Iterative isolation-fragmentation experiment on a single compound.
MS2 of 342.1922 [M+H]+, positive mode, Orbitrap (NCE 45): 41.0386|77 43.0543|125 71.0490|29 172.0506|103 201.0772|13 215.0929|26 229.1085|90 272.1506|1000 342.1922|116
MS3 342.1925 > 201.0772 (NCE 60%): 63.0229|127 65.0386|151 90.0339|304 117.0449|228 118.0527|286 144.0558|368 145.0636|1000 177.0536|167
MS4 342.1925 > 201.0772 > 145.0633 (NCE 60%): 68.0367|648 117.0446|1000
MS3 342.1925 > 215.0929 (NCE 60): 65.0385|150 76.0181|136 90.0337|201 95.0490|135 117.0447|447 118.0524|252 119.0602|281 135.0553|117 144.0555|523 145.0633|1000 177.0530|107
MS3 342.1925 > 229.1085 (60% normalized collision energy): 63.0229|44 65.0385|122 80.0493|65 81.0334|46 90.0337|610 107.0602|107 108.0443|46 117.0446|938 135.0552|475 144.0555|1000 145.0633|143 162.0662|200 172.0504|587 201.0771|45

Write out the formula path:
C18H24N5O2+ -(C8H15NO)-> C10H9N4O+ -(C2H2NO)-> C8H7N3+
C18H24N5O2+ -(C7H13NO)-> C11H11N4O+
C18H24N5O2+ -(C6H11NO)-> C12H13N4O+
1. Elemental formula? C18H23N5O2
2. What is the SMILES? CC(C)C(=O)N1CCCN(C(=O)c2ccnc(-n3ccnc3)c2)CC1
